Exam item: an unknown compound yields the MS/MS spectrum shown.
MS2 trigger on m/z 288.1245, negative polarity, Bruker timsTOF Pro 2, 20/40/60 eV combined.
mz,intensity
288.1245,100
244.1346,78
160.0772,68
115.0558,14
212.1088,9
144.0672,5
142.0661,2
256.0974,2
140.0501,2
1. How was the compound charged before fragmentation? [M-H]-
2. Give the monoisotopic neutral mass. 289.1314
3. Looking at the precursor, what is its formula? C16H18NO4-
4. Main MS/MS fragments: 244.1346 C15H18NO2-; 212.1088 C14H14NO-; 160.0772 C10H10NO-; 144.0672 C6H10NO3-; 115.0558 C9H7-
5. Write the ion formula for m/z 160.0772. C10H10NO-
6. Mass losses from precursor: CO2 (carbon dioxide) to 244.1346
7. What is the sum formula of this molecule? C16H19NO4
8. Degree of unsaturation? 8
9. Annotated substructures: carboxylic acid, amide, methoxy, benzene ring, pyrrolidine
10. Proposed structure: c12ccccc1CC(C(=O)N1CCC(OC)(C(=O)O)C1)C2
